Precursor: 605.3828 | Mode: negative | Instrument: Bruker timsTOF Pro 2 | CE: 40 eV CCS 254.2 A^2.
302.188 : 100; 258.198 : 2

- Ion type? [2M-H]-
- Neutral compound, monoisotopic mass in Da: 303.1947
- Formula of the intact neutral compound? C17H25N3O2
- Fragment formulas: 302.188 C17H24N3O2-
- Structure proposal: CC(C)(C)c1ncc2c(n1)CCN(CC1(CC(=O)O)CC1)C2
